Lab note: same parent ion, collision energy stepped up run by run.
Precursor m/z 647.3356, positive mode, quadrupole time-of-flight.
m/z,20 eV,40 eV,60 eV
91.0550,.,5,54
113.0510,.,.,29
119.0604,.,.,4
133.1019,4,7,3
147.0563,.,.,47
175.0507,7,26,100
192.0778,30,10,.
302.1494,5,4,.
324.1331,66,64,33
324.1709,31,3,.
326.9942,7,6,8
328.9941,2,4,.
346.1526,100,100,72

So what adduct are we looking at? [2M+H]+
Peak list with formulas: 324.1709 C19H22N3O2+; 192.0778 C9H10N3O2+; 175.0507 C9H7N2O2+; 147.0563 C8H7N2O+; 91.0550 C7H7+
Formula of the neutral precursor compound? C19H21N3O2
What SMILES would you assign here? CCCC(NC(=O)Cn1ccc(C)c(C#N)c1=O)c1ccccc1
